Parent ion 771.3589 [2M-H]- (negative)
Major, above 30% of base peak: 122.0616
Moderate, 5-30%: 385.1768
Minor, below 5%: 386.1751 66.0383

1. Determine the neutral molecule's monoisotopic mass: 386.1842
2. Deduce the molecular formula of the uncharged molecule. C21H26N2O5
3. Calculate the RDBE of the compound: 10
4. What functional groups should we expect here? carboxylic acid; methoxy; tertiary amine; benzene ring
5. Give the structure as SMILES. COc1cc2c(cc1OC)C(CC(=O)O)N(Cc1noc3c1CCCC3)CC2
6. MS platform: Bruker timsTOF Pro 2
7. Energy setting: 60 eV
8. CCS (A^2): 273.7
